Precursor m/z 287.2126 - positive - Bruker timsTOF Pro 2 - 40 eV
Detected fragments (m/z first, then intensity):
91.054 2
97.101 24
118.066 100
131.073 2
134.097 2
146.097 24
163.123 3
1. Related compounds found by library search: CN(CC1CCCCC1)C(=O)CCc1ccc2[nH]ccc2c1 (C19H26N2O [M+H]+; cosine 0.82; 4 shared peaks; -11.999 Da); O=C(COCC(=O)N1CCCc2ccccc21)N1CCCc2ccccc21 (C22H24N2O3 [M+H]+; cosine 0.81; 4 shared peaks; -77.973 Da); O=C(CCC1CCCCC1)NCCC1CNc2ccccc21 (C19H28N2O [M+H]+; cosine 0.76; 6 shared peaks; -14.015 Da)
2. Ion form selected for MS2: [M+H]+
3. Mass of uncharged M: 286.2045
4. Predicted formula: C18H26N2O
5. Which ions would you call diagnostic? 91.054 = benzyl/tropylium
6. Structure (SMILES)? O=C(CC1CCCCC1)NCCC1CNc2ccccc21
